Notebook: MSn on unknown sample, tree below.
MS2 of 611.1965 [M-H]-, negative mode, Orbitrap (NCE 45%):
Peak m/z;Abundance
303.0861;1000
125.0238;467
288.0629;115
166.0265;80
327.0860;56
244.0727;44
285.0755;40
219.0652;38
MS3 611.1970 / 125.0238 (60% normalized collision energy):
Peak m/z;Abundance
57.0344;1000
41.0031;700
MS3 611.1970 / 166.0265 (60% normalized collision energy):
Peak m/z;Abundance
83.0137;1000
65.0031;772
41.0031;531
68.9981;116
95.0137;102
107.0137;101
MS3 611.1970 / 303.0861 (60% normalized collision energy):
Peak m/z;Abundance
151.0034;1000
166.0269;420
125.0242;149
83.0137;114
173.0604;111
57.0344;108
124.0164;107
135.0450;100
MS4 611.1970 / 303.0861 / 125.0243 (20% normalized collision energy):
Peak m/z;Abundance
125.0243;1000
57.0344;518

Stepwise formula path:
C28H35O15-, minus C22H30O12 gives C6H5O3-
C28H35O15-, minus C20H29O11 gives C8H6O4-
C28H35O15-, minus C12H20O9 gives C16H15O6-, minus C10H10O3 gives C6H5O3-
- Formula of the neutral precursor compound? C28H36O15
- What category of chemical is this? Flavonoid glycosides
- Give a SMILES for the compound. O(c1cc(O)c(C(=O)CCc2ccc(OC)c(O)c2)c(O)c1)C1OC(CO)C(O)C(O)C1OC1OC(C)C(O)C(O)C1O
- Compound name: neohesperidin dihydrochalcone
- Producer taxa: Vicia faba, Citrus reticulata and others
